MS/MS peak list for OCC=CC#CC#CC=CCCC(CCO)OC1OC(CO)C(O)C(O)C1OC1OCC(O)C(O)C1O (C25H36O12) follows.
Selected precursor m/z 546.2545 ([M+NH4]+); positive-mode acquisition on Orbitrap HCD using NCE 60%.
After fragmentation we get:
major: 53.0383; 55.0175; 57.0332; 67.0538; 69.0331; 71.0487; 73.0280; 79.0538; 81.0331; 85.0280; 91.0538; 95.0486; 97.0279; 105.0695; 115.0538; 117.0694; 128.0616; 129.0694; 145.0644; 165.0695.
